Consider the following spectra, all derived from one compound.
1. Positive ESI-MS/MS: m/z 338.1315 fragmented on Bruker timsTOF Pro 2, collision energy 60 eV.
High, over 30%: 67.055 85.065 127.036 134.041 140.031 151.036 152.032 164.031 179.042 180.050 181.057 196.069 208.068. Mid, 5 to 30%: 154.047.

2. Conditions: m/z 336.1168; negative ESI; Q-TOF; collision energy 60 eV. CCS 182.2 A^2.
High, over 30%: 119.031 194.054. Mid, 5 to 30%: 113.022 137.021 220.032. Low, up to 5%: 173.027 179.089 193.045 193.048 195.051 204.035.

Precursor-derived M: 337.1242 from 338.1315 as [M+H]+; 337.1241 from 336.1168 as [M-H]-.
Elemental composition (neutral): C16H17F2N3O3
Base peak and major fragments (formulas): from the [M-H]- precursor, 194.054 C9H6F2N3-, 113.022 C6H3F2-
Structure, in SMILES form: O=C(COCC1CCCO1)Nc1cc(-c2c(F)cccc2F)[nH]n1
